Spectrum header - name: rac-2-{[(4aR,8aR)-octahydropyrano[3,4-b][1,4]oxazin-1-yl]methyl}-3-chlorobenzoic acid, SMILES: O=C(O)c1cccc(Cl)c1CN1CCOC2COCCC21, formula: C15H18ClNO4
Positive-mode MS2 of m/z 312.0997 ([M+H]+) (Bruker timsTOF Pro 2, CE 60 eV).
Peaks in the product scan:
big peaks, >30%: 77.0393 89.0391 125.0161 169.0060 | mid-size peaks, 5-30%: 105.0341 113.0160 134.0371 141.0108 166.0065 166.9907 | small peaks, <5%: 98.0604 99.0003 111.0003 138.9953 153.0106 168.0215
CCS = 163.4
